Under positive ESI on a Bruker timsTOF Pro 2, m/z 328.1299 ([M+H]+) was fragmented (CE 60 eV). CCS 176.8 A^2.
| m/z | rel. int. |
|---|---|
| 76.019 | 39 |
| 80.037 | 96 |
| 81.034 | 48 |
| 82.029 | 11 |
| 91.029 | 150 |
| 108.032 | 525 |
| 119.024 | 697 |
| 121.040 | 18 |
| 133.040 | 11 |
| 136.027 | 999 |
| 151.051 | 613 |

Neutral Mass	327.1219
Formula	C17H17N3O4
Smiles	COc1ccc(NC(=O)N(Cc2ccco2)Cc2ccco2)cn1
Name	3,3-bis[(furan-2-yl)methyl]-1-(6-methoxypyridin-3-yl)urea
